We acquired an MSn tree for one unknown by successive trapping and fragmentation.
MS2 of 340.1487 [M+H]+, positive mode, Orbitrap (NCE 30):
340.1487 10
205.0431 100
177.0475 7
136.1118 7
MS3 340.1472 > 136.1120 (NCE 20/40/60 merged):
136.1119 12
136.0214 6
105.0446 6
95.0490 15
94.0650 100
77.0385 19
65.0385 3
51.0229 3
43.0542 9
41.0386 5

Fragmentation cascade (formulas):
C19H22N3OS+ -(C10H8N2OS)-> C9H14N+
Question: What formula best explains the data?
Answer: C19H21N3OS
Question: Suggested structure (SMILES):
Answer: Cc1cccc2[nH]c(SCC(=O)N(c3ccccc3)C(C)C)nc12
